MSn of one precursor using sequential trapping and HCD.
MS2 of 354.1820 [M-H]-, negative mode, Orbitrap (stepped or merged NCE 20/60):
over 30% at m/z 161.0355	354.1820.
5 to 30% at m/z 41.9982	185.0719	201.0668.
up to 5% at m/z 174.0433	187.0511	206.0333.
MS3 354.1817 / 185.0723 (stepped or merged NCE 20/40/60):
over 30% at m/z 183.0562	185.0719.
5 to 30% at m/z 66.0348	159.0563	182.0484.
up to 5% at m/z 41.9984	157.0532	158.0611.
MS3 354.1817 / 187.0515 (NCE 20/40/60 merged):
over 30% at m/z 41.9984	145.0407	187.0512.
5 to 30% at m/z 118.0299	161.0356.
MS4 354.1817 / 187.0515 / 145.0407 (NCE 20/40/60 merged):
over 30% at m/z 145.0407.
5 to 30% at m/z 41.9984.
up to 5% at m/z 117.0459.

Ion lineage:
C20H24N3O3-, minus C9H15NO2 gives C11H9N2O-
C20H24N3O3-, minus C10H17NO gives C10H7N2O2-, minus C2H2O gives C8H5N2O-
formula: C20H25N3O3
smiles: O=C(CCCn1c(=O)[nH]c2ccccc2c1=O)NCCC1=CCCCC1
